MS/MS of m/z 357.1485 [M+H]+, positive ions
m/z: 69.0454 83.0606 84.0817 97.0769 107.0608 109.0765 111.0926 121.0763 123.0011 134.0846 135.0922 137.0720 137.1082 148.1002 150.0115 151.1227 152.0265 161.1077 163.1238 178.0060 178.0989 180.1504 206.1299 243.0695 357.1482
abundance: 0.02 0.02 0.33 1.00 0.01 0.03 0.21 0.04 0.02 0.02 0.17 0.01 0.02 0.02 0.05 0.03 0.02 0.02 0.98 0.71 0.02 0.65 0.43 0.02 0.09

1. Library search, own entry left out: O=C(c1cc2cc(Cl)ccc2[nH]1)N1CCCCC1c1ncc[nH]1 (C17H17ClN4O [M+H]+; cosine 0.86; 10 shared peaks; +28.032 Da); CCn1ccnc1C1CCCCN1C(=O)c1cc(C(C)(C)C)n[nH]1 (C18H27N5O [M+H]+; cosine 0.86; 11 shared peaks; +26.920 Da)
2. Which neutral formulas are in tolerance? C19H21ClN4O (+2.3 ppm), C14H26F2N2O2S2 (+2.4 ppm), C13H26Cl2N4O3 (+8.5 ppm); 79 CHNOPSFCl formulas within 10 ppm
3. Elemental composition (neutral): C19H21ClN4O
4. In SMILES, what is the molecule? CCn1ccnc1C1CCCCN1C(=O)c1cc2cc(Cl)ccc2[nH]1
5. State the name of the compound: 5-chloro-2-[2-(1-ethyl-1H-imidazol-2-yl)piperidine-1-carbonyl]-1H-indole
6. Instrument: Bruker timsTOF Pro 2
7. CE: 40 eV
8. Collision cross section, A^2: 189.3
